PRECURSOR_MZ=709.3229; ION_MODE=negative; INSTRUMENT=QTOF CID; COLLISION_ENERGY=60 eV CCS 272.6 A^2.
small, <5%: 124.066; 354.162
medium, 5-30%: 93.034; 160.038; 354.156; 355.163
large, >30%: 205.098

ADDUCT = [2M-H]-
FORMULA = C18H21N5O3
SMILES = c1cc(O)cc(C(=O)N2CCN(C(=O)Nc3cnc(CC)nc3)CC2)c1
